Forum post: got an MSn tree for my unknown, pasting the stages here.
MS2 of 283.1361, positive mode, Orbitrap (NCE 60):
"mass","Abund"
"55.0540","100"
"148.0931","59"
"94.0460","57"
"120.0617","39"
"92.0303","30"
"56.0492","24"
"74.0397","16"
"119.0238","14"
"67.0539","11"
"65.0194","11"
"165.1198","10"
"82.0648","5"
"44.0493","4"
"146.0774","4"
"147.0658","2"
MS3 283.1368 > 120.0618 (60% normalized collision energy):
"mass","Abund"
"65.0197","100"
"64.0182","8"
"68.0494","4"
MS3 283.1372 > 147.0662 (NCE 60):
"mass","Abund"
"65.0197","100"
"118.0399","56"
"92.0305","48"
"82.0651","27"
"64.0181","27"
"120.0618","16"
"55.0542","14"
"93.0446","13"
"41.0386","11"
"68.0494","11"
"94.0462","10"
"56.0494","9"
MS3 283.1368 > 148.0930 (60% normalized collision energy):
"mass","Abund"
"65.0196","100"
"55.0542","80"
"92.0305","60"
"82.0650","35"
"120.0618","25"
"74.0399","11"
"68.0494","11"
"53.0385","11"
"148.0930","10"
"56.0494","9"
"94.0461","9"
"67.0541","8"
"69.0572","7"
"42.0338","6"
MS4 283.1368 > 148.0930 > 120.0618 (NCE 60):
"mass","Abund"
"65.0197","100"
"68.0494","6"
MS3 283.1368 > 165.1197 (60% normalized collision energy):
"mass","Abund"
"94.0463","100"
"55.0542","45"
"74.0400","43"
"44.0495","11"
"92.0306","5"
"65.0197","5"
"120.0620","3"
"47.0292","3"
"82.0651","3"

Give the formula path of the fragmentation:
C13H17F2N4O+ -(C8H9N3O)-> C5H8F2N+
C13H17F2N4O+ -(C6H5N3O)-> C7H12F2N+ -(C2H4)-> C5H8F2N+
C13H17F2N4O+ -(C6H2N2O)-> C7H15F2N2+
1. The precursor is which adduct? [M+H]+
2. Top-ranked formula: C13H16F2N4O
3. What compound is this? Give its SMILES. C1(NC(=O)c2ccc(C#N)[nH]2)CCN(CC(F)F)CC1
